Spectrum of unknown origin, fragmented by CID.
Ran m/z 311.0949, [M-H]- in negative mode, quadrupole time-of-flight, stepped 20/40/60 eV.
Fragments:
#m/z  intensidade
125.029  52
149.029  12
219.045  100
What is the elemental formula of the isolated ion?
C16H12FN4O2-
Based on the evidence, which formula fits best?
C16H13FN4O2
Enter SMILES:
O=C(Nc1ccc(OCc2ccccn2)c(F)c1)c1cc[nH]n1
